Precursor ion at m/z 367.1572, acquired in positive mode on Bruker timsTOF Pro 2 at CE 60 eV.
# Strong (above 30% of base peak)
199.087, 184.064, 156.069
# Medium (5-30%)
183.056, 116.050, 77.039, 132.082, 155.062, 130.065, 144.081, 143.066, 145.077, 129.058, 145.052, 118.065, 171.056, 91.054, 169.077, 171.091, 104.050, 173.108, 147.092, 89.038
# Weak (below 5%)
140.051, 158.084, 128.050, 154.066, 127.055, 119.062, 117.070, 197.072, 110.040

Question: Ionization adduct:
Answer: [M+H]+
Question: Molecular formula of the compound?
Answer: C20H19FN4O2
Question: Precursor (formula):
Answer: C20H20FN4O2+
Question: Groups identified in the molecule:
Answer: amide; benzene ring; pyrazole; aryl fluoride
Question: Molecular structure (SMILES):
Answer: CCc1c(C(=O)Nc2ccc(F)c(NC(C)=O)c2)cnn1-c1ccccc1
